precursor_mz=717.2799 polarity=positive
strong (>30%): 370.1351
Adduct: [2M+Na]+
Formula: C15H20F3N3O3
Instrument: Bruker timsTOF Pro 2
Collision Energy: 20/40/60 eV combined
Ccs: 264.9
